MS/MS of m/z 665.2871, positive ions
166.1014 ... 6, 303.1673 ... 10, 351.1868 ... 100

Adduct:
[2M+H]+
Suggest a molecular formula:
C15H17FN6O2
Unsaturation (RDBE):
10
Structure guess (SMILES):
Cc1cccc(C(=O)N2CCN(C(=O)Cn3cnnn3)CC2)c1F
Instrument:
Bruker timsTOF Pro 2
Energy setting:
20 eV
Collision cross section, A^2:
248.6
